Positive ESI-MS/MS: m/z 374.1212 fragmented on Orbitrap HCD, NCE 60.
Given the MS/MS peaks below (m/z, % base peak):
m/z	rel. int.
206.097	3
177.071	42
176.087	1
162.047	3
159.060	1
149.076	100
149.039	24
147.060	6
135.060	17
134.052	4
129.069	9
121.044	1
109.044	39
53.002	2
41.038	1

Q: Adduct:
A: [M+H]+
Q: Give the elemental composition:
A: C20H20FNO3S
Q: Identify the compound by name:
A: Prasugrel
Q: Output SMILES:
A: CC(=O)Oc1cc2c(s1)CCN(C(C(=O)C1CC1)c1ccccc1F)C2
